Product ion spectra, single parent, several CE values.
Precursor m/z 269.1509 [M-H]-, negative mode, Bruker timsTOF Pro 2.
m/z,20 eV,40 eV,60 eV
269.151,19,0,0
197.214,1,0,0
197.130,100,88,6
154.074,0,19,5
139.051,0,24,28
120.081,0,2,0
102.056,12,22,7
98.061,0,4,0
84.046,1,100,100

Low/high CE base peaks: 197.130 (C10H17N2O2-) / 84.046 (C4H6NO-).
fragments	197.130 C10H17N2O2-, 154.074 C7H10N2O2-, 139.051 C6H7N2O2-, 102.056 C4H8NO2-, 84.046 C4H6NO-
formula	C13H22N2O4
smiles	CC(C)C(C(=O)N(C)CCC(=O)O)N1CCCC1=O
